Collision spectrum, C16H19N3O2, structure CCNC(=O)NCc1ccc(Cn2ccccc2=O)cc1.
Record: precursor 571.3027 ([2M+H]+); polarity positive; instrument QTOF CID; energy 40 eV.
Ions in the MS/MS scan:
m/z	Height (%)	Annotation
191.1186	100	C11H15N2O+
120.0814	18	C8H10N+
286.1554	10	C16H20N3O2+
198.0919	9	C13H12NO+
215.1185	3	C13H15N2O+
Ion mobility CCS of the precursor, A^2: 220.6
